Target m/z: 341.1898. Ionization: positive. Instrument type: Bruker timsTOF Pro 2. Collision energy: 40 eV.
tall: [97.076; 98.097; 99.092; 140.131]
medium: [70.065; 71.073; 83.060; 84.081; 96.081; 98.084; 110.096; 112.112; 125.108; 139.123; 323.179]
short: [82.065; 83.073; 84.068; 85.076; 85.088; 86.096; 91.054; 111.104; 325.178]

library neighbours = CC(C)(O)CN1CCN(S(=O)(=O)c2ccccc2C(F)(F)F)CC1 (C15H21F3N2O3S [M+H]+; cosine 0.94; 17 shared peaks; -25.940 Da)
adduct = [M+H]+
formula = C17H28N2O3S
fragments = 140.131 C8H16N2+, 99.092 C5H11N2+, 98.097 C6H12N+, 97.076 C5H9N2+, 71.073 C4H9N+
smiles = CC(C)c1ccccc1S(=O)(=O)N1CCN(CC(C)(C)O)CC1
